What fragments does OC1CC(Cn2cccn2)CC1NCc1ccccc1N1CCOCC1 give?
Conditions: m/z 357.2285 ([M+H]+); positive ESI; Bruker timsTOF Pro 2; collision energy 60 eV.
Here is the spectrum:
W below 5%	77.039 [C6H5+], 93.070 [C7H9+], 104.050 [C7H6N+], 106.066 [C7H8N+], 143.073 [C10H9N+], 158.097 [C11H12N+]
M 5-30%	105.070, 117.058 [C8H7N+], 130.065 [C9H8N+], 132.081 [C9H10N+], 133.089 [C9H11N+], 134.096 [C9H12N+], 144.081 [C10H10N+]
S above 30% of base peak	91.055 [C7H7+], 118.066 [C8H8N+], 120.081 [C8H10N+], 131.073 [C9H9N+], 146.097 [C10H12N+], 148.113 [C10H14N+], 176.107 [C11H14NO+]
